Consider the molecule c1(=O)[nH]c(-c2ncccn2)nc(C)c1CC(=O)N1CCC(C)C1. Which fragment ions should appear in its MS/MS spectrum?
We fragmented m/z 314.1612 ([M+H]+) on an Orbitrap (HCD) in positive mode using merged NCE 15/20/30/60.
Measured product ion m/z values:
strong (>30%): 314.1612 229.0721 96.0442 86.0963 55.0177
medium (5-30%): 201.0772 42.0338
weak (<5%): 106.0398
